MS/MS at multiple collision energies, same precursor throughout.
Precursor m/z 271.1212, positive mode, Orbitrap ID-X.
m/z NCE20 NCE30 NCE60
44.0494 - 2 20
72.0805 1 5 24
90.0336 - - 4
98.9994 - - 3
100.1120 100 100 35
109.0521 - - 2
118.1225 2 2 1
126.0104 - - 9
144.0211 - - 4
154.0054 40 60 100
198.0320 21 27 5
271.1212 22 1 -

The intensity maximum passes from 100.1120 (C6H14N+) at low energy to 154.0054 (C7H5ClNO+) at high energy.
1. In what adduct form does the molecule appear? [M+H]+
2. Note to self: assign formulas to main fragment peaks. 198.0320 C9H9ClNO2+; 154.0054 C7H5ClNO+; 100.1120 C6H14N+; 72.0805 C4H10N+; 44.0494 C2H6N+
3. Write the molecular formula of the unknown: C13H19ClN2O2
4. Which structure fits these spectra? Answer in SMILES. CCN(CC)CCOC(=O)c1ccc(N)cc1Cl
5. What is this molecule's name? Chloroprocaine
